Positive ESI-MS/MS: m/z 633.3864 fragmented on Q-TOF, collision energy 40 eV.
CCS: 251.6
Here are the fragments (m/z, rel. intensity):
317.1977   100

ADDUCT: [2M+H]+
FORMULA: C17H24N4O2
